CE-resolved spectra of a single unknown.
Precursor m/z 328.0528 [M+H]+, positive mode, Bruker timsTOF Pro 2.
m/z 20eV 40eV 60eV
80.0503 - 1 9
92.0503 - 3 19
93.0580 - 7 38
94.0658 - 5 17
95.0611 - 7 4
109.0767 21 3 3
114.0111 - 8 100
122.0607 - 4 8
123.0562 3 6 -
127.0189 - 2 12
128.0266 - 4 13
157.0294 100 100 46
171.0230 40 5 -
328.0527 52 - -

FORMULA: C13H14ClN3O3S
SMILES: COc1cc(NS(=O)(=O)c2cnc3n2CCC3)ccc1Cl
